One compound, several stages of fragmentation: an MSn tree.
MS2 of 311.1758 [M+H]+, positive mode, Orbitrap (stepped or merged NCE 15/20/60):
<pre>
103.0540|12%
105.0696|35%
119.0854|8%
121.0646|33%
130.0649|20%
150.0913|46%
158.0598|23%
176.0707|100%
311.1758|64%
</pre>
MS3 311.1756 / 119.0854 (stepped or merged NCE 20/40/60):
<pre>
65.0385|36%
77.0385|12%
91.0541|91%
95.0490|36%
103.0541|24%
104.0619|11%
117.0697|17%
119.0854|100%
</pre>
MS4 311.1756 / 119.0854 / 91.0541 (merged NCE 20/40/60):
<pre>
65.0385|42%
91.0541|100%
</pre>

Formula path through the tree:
C19H23N2O2+, minus C10H12N2O2 gives C9H11+, minus C2H4 gives C7H7+
Neutral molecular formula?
C19H22N2O2
Compound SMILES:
Cc1cccc(CCNC(=O)N2CCc3ccc(O)cc3C2)c1
